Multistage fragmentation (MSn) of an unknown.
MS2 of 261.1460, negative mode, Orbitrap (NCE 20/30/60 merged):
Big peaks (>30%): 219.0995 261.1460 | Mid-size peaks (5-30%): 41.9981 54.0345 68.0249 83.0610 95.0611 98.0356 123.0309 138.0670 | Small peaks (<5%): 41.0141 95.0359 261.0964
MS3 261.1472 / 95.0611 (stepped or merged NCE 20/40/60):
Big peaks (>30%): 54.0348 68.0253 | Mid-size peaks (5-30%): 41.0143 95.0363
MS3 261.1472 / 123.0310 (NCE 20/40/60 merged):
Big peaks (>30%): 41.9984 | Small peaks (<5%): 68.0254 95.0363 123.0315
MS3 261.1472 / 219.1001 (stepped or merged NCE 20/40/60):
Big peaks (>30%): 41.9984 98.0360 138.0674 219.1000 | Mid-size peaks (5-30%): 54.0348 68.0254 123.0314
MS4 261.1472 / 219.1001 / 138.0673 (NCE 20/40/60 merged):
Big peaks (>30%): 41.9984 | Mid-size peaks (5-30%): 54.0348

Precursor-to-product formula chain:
C12H17N6O-, minus C7H10N4O gives C5H7N2-
C12H17N6O-, minus C8H14N2 gives C4H3N4O-
C12H17N6O-, minus C3H6 gives C9H11N6O-, minus C3H3N3 gives C6H8N3O-
Q: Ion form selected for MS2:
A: [M-H]-
Q: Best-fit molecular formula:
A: C12H18N6O
Q: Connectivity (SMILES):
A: N(Cc1nncn1C(C)C)C(=O)c1cc(C)nn1C
Q: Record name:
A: 1,3-dimethyl-N-{[4-(propan-2-yl)-4H-1,2,4-triazol-3-yl]methyl}-1H-pyrazole-5-carboxamide
